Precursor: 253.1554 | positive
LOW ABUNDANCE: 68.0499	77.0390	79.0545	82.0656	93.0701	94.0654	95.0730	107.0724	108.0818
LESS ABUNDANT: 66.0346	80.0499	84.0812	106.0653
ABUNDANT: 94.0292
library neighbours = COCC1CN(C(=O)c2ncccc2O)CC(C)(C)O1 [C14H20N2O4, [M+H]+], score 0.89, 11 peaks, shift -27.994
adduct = [M+H]+
candidate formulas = C10H21FN2O4 (-1.6 ppm), C13H20N2O3 (+2.9 ppm), C11H22F2N2S (+3.8 ppm), C11H17FN6 (-6.9 ppm), C13H20F4 (-7.9 ppm); 10 CHNOPSFCl formulas within 10 ppm
formula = C13H20N2O3
precursor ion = C13H21N2O3+
smiles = COCC1CN(C(=O)c2ccc[nH]2)CC(C)(C)O1
name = 6-(methoxymethyl)-2,2-dimethyl-4-(1H-pyrrole-2-carbonyl)morpholine
instrument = Bruker timsTOF Pro 2
collision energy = 60 eV
